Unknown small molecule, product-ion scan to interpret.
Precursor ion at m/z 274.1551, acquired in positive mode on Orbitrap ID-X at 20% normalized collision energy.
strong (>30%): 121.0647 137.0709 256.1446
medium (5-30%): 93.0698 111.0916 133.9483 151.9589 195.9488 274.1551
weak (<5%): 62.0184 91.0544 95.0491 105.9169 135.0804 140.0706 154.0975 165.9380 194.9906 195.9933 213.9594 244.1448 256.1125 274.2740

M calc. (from [M+H]+): 274.1551 - 1.0073 = 273.1478 Da
5 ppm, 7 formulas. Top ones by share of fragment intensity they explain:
C15H19N3O2 +0.4 ppm, 86%
C7H21ClFN7O -0.7 ppm, 47%
C8H19N9S -2.2 ppm, 6%
C12H20FN3O3 -3.8 ppm, 76%
Fragment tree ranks C15H19N3O2 first (+0.4 ppm, RDBE 8).
Explaining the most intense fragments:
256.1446 C15H18N3O+, loss of water (H2O)
154.0975 C7H12N3O+, loss of C8H8O
137.0709 C7H9N2O+, loss of C8H11NO
121.0647 C8H9O+, loss of C7H11N3O
111.0916 C6H11N2+, loss of C9H9NO2
93.0698 C7H9+, loss of C8H11N3O2
Here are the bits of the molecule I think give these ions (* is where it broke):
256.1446 *Cc1ccc(CNC(=O)c2cn(C)nc2CC)cc1
154.0975 *NC(=O)c1cn(C)nc1CC
137.0709 *C(=O)c1cn(C)nc1CC
121.0647 *Cc1ccc(CO)cc1
Result: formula C15H19N3O2, SMILES CCc1nn(C)cc1C(=O)NCc1ccc(CO)cc1
